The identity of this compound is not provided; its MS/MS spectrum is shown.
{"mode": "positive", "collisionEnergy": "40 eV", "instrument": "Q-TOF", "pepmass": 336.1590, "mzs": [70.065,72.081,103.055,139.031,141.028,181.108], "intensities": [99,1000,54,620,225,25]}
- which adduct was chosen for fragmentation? [M+H]+
- Provide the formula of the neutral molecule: C16H22ClN5O
- Structure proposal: Cc1cc(CNC(=O)Nc2ccn(CCN(C)C)n2)ccc1Cl
